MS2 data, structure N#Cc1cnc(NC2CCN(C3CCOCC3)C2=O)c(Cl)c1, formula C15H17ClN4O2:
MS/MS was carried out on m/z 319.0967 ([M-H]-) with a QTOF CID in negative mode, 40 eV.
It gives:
319.0972(20) <C15H16ClN4O2-> | 283.1193(5) <C15H15N4O2-> | 255.1255(3) <C14H15N4O-> | 198.0545(5) | 178.0179(9) <C8H5ClN3-> | 170.0354(13) <C9H4N3O-> | 169.0515(4) <C9H5N4-> | 156.0563(100) <C9H6N3-> | 155.0480(10) | 152.0016(12) <C6H3ClN3-> | 151.0072(4) <C7H4ClN2-> | 142.0408(2) <C8H4N3-> | 129.0448(4) <C8H5N2-> | 118.0417(7) <C6H4N3-> | 116.0251(14) <C6H2N3-> | 103.0300(38) <C6H3N2->
CCS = 178.2
